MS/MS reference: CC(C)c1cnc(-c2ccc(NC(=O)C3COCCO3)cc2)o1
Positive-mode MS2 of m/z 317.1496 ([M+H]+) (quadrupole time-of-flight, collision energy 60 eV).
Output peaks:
[87.045, 0.09] [C4H7O2+] [90.035, 0.14] [C6H4N+] [92.050, 0.54] [C6H6N+] [105.058, 0.15] [C7H7N+] [116.050, 0.15] [C8H6N+]
[118.030, 0.07] [C7H4NO+] [119.037, 0.05] [C7H5NO+] [120.045, 1.00] [C7H6NO+] [121.039, 0.16] [133.052, 0.05] [C8H7NO+]
[144.045, 0.12] [C9H6NO+] [146.025, 0.39] [C8H4NO2+] [162.055, 0.06] [C9H8NO2+] [203.119, 0.05] [C12H15N2O+] [206.082, 0.05] [C11H12NO3+]
